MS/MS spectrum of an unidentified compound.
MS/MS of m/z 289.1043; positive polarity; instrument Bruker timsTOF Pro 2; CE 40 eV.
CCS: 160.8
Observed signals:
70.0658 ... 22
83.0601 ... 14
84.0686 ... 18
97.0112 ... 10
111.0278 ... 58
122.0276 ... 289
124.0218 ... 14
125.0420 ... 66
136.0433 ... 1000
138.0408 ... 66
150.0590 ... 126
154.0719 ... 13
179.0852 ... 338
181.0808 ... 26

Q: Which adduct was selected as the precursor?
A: [M+H]+
Q: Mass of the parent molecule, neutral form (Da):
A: 288.0966
Q: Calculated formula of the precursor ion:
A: C12H21N2O2S2+
Q: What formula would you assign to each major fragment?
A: 179.0852 C6H15N2O2S+; 150.0590 C5H12NO2S+; 136.0433 C4H10NO2S+; 125.0420 C7H9S+; 122.0276 C3H8NO2S+
Q: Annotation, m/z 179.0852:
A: C6H15N2O2S+
Q: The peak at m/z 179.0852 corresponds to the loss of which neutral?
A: C6H6S
Q: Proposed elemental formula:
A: C12H20N2O2S2
Q: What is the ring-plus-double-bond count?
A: 4
Q: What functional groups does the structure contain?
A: tertiary amine; sulfonamide; thiophene
Q: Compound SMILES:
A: C(C)S(=O)(=O)NCCCN1CCc2sccc2C1
Q: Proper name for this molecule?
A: N-(3-{4H,5H,6H,7H-thieno[3,2-c]pyridin-5-yl}propyl)ethane-1-sulfonamide
